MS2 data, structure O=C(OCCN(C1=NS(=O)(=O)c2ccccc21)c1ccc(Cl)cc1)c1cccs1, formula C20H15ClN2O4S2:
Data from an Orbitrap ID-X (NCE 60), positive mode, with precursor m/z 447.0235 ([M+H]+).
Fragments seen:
319.0302 = 12 "C15H12ClN2O2S+" | 219.0918 = 50 "C15H11N2+" | 117.0572 = 3 "C8H7N+" | 110.9898 = 100 "C5H3OS+"
